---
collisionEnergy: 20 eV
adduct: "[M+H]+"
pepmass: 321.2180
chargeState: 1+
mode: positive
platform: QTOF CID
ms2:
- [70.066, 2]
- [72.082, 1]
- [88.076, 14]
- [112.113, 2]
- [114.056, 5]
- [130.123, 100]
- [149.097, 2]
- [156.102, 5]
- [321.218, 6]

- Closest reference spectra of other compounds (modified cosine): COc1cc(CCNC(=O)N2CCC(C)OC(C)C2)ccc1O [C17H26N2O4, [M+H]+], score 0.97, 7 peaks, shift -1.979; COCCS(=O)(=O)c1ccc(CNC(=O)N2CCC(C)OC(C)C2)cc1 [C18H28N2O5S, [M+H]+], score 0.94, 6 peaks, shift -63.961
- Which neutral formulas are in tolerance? C18H28N2O3 (+2.3 ppm), C16H30F2N2S (+3.0 ppm), C13H29ClN6O (+5.0 ppm), C11H25FN8O2 (+7.1 ppm), C13H26F2N6O (-9.0 ppm); 15 CHNOPSFCl formulas within 10 ppm
- Assigned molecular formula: C18H28N2O3
- Major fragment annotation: 156.102 C8H14NO2+; 130.123 C7H16NO+; 88.076 C4H10NO+
- Top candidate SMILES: CCOc1ccc(CCNC(=O)N2CCC(C)OC(C)C2)cc1
